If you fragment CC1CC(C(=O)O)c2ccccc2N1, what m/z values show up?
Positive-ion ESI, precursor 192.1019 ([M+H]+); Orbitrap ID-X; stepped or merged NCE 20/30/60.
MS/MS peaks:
   Ion m/z  intensity        Ion
   79.0539          4      C6H7+
   91.0539          2      C7H7+
   95.0488          2
  103.0539          3      C8H7+
  105.0696          4      C8H9+
  106.0648          4     C7H8N+
  117.0570         11     C8H7N+
  118.0649          9     C8H8N+
  130.0649         11     C9H8N+
  131.0726         24     C9H9N+
  144.0806          3   C10H10N+
  146.0963        100   C10H12N+
  192.1019         11 C11H14NO2+
